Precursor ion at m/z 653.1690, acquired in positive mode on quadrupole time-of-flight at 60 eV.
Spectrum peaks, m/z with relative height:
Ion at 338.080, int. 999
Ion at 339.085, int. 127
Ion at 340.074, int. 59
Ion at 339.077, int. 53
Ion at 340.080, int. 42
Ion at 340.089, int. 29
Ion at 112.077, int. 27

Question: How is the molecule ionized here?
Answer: [2M+Na]+
Question: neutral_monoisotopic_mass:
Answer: 315.0889
Question: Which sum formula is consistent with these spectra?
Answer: C12H17N3O5S
Question: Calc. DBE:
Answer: 6
Question: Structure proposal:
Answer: O=C(O)C1CCCN(S(=O)(=O)c2cnn3c2OCCC3)C1
